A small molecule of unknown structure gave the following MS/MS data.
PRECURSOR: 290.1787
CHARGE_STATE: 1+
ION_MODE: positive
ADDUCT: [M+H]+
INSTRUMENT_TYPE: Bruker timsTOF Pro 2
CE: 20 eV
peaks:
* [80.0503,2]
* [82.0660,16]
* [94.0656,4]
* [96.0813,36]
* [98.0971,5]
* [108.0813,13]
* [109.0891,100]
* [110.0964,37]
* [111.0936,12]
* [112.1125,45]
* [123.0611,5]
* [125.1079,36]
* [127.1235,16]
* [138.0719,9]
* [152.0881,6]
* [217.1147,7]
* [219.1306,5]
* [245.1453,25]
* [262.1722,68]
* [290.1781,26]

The [M+H]+ assignment implies a neutral mass of 290.1787 - 1.0073 = 289.1714 Da.
Mass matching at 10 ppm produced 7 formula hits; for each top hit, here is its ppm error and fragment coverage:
C12H21F2N5O 0.0 ppm, 97%
C15H20FN5 +4.0 ppm, 97%
C12H24FN5S -7.7 ppm, 74%
Parsimony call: C15H20FN5 (+4.0 ppm, RDBE 8) beats C12H21F2N5O, which covers the fragments equally but needs more heteroatom kinds.
Fragment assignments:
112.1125 C7H14N+, loss of C8H7FN4
110.0964 C7H12N+, loss of C8H9FN4
98.0971 C6H12N+, loss of C9H9FN4
96.0813 C6H10N+, loss of C9H11FN4
82.0660 C5H8N+, loss of C10H13FN4
Conclusion: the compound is c1(-c2nnn(CCC3CCNCC3)n2)ccc(F)c(C)c1, formula C15H20FN5.
